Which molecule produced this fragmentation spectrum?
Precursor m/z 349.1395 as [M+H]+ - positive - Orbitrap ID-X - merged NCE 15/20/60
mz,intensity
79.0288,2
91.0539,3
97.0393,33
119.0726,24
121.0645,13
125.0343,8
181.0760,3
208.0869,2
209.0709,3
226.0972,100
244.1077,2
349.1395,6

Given [M+H]+, one obtains M = 349.1395 - 1.0073 = 348.1322 Da.
Considering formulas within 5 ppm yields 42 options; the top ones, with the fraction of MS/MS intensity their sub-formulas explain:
C10H20N8O4S -1.7 ppm, 100%
C11H21N6O5P +3.2 ppm, 100%
C18H16N6O2 -3.6 ppm, 100%
C18H21FN2O2S +4.2 ppm, 99%
C10H18ClFN10O -4.4 ppm, 100%
Fragment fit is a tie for C18H16N6O2 and C10H20N8O4S. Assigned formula C18H16N6O2 (-3.6 ppm, RDBE 14).
Fragment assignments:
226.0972 C13H12N3O+, loss of C5H5N3O
209.0709 C13H9N2O+, loss of C5H8N4O
119.0726 C8H9N+, loss of C10H8N5O2
Structure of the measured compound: N-(3-{[(2-pyrazinylcarbonyl)amino]methyl}benzyl)-2-pyrazinecarboxamide, C18H16N6O2, O=C(NCc1cccc(CNC(=O)c2cnccn2)c1)c1cnccn1.
